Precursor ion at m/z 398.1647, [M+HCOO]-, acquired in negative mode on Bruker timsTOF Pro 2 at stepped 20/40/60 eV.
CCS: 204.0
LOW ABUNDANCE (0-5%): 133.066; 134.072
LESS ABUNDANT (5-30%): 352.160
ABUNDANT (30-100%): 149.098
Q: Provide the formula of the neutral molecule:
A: C18H27NO4S
Q: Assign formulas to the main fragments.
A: 352.160 C18H26NO4S-; 149.098 C10H13O-
Q: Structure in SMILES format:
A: CC(C)(C)c1ccc(OCCNC(=O)CC2CCS(=O)(=O)C2)cc1
